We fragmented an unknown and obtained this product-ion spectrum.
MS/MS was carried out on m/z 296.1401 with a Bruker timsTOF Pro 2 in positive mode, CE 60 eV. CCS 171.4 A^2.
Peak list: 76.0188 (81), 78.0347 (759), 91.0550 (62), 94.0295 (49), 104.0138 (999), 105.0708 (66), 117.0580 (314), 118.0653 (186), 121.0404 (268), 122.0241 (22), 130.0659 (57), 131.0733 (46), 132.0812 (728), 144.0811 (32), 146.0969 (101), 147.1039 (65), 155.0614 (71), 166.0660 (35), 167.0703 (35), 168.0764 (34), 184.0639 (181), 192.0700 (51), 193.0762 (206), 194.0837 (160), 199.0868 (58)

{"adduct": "[M+H]+", "neutral_mass": "295.1321", "precursor_ion": "C17H18N3O2+", "fragments": "132.0812 C9H10N+; 104.0138 C6H2NO+; 78.0347 C5H4N+", "formula": "C17H17N3O2", "rdbe": "11", "groups": "amide, benzene ring, pyridine", "smiles": "CCc1cccc2c1N(C(=O)c1cccc(C(N)=O)n1)CC2", "name": "6-(7-ethyl-2,3-dihydro-1H-indole-1-carbonyl)pyridine-2-carboxamide"}
